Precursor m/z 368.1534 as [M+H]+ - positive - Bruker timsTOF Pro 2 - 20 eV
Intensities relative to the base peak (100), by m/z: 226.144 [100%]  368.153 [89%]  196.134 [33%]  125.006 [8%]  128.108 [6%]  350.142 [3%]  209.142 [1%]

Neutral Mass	367.1453
Formula	C18H25NO5S
Precursor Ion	C18H26NO5S+
Fragments	226.144 C12H20NO3+; 196.134 C11H18NO2+; 128.108 C7H14NO+; 125.006 C6H5OS+
Smiles	O=C(N1CCCC(CO)C1)C1(S(=O)(=O)c2ccccc2)CCOCC1
